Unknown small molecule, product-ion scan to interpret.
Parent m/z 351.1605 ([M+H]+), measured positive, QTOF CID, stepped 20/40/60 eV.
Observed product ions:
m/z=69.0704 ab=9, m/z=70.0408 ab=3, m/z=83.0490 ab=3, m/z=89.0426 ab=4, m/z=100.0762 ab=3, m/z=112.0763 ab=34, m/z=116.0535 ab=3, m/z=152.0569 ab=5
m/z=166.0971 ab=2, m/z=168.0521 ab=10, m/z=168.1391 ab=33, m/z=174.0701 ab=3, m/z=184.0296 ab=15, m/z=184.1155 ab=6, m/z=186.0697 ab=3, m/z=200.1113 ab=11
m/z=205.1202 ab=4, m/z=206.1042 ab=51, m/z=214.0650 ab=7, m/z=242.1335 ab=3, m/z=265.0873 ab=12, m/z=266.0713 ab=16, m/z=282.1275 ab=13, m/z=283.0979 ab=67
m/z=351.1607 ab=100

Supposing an [M+H]+ ion, M works out to 351.1605 - 1.0073 = 350.1532 Da.
10 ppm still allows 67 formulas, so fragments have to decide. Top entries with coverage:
C12H23FN6O3S -1.2 ppm, 99%
C15H22N6O2S +2.1 ppm, 100%
C13H27N4O3PS -2.6 ppm, 100%
Tie-break: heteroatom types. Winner C15H22N6O2S (+2.1 ppm, RDBE 8); runner-up C13H27N4O3PS needs more element kinds.
The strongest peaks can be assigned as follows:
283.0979 C10H15N6O2S+, loss of C5H8
266.0713 C10H12N5O2S+, loss of C5H11N
184.0296 C5H6N5OS+, loss of C10H17NO
168.1391 C10H18NO+, loss of C5H5N5OS
112.0763 C6H10NO+, loss of C9H13N5OS
Best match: C1CCC(NC(=O)C(Sc2nnc(Cn3cncn3)o2)C(C)C)C1 [C15H22N6O2S]
The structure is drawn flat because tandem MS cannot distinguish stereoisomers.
